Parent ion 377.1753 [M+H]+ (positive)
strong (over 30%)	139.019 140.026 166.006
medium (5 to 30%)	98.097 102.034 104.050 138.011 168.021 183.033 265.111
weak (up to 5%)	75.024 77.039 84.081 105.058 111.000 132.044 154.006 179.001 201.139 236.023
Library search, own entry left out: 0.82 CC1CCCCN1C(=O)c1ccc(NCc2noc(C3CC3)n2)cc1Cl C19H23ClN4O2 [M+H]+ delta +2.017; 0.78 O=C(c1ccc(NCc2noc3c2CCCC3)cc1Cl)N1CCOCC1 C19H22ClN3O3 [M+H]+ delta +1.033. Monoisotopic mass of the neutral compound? 376.1666. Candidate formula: C19H25ClN4O2. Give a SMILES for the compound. CC(C)c1noc(CNc2ccc(C(=O)N3CCCCC3C)c(Cl)c2)n1. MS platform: Bruker timsTOF Pro 2. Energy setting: 60 eV. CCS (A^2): 197.2.
